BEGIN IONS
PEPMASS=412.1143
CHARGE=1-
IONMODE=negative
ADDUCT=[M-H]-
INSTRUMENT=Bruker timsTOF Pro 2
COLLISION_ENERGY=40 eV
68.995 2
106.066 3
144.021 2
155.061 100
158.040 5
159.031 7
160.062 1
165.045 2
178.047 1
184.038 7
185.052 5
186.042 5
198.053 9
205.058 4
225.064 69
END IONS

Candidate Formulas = C19H14F3N7O (+0.9 ppm), C13H21F6N3O3S (+1.9 ppm), C11H21FN7O7P (-2.0 ppm), C23H18F3NO3 (-5.6 ppm); 181 CHNOPSFCl formulas within 10 ppm
Formula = C19H14F3N7O
Fragments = 225.064 C11H8F3N2-; 186.042 C8H4N5O-; 155.061 C10H7N2-
Smiles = Cc1ccccc1-n1ncc(C(=O)Nc2ccc(-n3cncn3)nc2)c1C(F)(F)F
Name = 1-(2-methylphenyl)-N-[6-(1H-1,2,4-triazol-1-yl)pyridin-3-yl]-5-(trifluoromethyl)-1H-pyrazole-4-carboxamide
